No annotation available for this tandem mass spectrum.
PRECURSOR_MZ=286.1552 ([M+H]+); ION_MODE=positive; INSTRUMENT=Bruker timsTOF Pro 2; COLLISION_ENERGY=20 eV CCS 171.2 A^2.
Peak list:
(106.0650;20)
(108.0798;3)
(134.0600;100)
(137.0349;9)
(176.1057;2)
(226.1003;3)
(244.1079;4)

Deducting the [M+H]+ adduct from the precursor gives 286.1552 - 1.0073 = 285.1479 Da.
Within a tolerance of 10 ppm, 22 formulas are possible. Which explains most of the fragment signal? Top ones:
C7H21FN7O2P +0.3 ppm, 81%
C16H19N3O2 +0.7 ppm, 94%
C13H20FN3O3 -3.3 ppm, 94%
C14H24NO3P -5.1 ppm, 86%
C9H16FN9O +6.1 ppm, 87%
Rather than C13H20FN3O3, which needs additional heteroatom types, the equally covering C16H19N3O2 is selected (+0.7 ppm, RDBE 9).
Working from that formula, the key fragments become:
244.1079 C13H14N3O2+, loss of propene (C3H6)
137.0349 C6H5N2O2+, loss of C10H15N
134.0600 C8H8NO+, loss of C8H12N2O
108.0798 C7H10N+, loss of C9H10N2O2
106.0650 C7H8N+, loss of C9H12N2O2
The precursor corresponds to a C16H19N3O2 species with structure CC(C)Oc1ncccc1NC(=O)c1cccn1C1CC1.
